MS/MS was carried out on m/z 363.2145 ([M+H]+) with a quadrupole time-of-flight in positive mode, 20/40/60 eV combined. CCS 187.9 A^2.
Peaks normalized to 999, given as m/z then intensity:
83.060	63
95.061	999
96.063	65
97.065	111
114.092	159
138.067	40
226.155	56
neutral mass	362.2066
precursor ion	C17H27N6O3+
fragments	114.092 C6H12NO+, 97.065 C6H9O+, 95.061 C5H7N2+
formula	C17H26N6O3
rdbe	8
groups	urea, pyrazole
smiles	Cn1cc(CNC(=O)NC(c2nc(C(C)C)no2)C2CCOCC2)cn1
